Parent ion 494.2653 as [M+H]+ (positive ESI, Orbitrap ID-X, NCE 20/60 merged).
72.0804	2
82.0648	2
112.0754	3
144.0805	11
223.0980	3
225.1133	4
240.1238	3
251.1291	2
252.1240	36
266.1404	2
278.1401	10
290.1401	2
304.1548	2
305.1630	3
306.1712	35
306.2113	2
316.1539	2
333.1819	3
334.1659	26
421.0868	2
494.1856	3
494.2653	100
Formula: C29H31N7O
Fragments: 334.1659 C19H20N5O+, 306.1712 C18H20N5+, 278.1401 C16H16N5+, 252.1240 C14H14N5+, 144.0805 C10H10N+
Smiles: Cc1nnc(N2CCC(C(=O)NCCc3c[nH]c4ccccc34)CC2)c2nn(-c3ccccc3)c(C)c12
Name: 1-{3,4-DIMETHYL-2-PHENYL-2H-PYRAZOLO[3,4-D]PYRIDAZIN-7-YL}-N-[2-(1H-INDOL-3-YL)ETHYL]PIPERIDINE-4-CARBOXAMIDE
